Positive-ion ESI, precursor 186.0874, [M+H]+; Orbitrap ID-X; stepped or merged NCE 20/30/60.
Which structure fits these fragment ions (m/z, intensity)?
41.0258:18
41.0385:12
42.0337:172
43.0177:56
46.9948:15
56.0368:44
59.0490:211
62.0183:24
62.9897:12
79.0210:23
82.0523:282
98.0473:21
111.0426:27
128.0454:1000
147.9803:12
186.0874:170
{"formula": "C7H11N3O3", "smiles": "OC(C)Cn1c([N+](=O)[O-])cnc1C", "name": "Secnidazole"}
